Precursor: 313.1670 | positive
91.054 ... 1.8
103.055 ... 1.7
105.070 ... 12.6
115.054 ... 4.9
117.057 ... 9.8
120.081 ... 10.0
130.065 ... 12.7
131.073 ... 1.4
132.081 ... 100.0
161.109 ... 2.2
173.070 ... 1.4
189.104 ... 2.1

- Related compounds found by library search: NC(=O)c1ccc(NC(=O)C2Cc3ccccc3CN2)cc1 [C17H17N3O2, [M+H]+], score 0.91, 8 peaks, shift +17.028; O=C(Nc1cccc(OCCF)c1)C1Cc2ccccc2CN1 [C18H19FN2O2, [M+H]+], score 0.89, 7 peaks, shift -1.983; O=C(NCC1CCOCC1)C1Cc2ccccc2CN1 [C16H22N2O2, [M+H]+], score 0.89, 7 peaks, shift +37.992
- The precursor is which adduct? [M+H]+
- exact_mass_neutral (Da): 312.1586
- Molecular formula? C17H20N4O2
- Structure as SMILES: O=C1CN(Cc2noc(C3CCC3)n2)C(c2ccccc2)CN1
- Instrument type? Bruker timsTOF Pro 2
- Which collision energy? 40 eV
- CCS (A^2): 177.0
